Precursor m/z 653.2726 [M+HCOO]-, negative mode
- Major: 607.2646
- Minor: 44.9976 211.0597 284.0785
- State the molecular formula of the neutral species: C33H40N2O9
- Give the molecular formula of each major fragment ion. 607.2646 C33H39N2O9-, 44.9976 CHO2-
- What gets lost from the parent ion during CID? CH2O2 (formic acid from the adduct) to 607.2646
- Unsaturation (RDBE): 15
- Compound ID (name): reserpine
- Propose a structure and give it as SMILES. COC(=O)C1C2CC3c4[nH]c5cc(OC)ccc5c4CCN3CC2CC(OC(=O)c2cc(OC)c(OC)c(OC)c2)C1OC
- MS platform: Orbitrap ID-X
- CE: NCE 20
